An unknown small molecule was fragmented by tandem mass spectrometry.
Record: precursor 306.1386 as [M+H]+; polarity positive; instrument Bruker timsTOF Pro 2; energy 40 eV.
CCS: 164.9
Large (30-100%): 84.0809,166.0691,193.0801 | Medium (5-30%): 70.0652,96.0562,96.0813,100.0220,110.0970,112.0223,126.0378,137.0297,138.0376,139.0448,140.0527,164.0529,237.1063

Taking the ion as [M+H]+, the neutral mass is 306.1386 - 1.0073 = 305.1313 Da.
Accurate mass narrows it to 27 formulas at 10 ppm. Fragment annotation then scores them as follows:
C14H19N5OS +1.0 ppm, 100%
C11H20FN5O2S -2.8 ppm, 100%
C12H24N3O2PS -4.5 ppm, 100%
C13H23NO5S +5.3 ppm, 85%
Candidate C14H19N5OS preferred (+1.0 ppm, RDBE 8); candidates such as C11H20FN5O2S achieve the same coverage only with more heteroatom kinds.
Fragment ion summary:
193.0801 C10H13N2S+, loss of C4H7N3O
166.0691 C9H12NS+, loss of C5H8N4O
139.0448 C7H9NS+, loss of C7H11N4O
138.0376 C7H8NS+, loss of C7H12N4O
126.0378 C6H8NS+, loss of C8H12N4O
112.0223 C5H6NS+, loss of C9H14N4O
100.0220 C4H6NS+, loss of C10H14N4O
84.0809 C5H10N+, loss of C9H10N4OS; tetrahydropyridinium (piperidine type)
70.0652 C4H8N+, loss of C10H12N4OS
Annotation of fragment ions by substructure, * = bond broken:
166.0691 *CCCCC(*)c1nc(C)cs1
139.0448 *CCC(*)c1nc(C)cs1
138.0376 *CCC(*)c1nc(C)cs1
126.0378 *CC(*)c1nc(C)cs1
It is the C14H19N5OS compound drawn as Cc1csc(C2CCCCN2C(=O)C(C)n2cncn2)n1.
Stereochemical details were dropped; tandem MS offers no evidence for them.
